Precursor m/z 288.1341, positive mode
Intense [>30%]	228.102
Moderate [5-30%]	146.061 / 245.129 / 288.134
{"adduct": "[M+H]+", "formula": "C15H17N3O3", "precursor_ion": "C15H18N3O3+", "fragments": "245.129 C14H17N2O2+; 228.102 C14H14NO2+; 146.061 C9H8NO+", "smiles": "O=C1CC(c2ccc(NC(=O)C3CCC3)cc2)NC(=O)N1", "instrument": "Bruker timsTOF Pro 2", "collision_energy": "20 eV", "ccs": "177.8"}
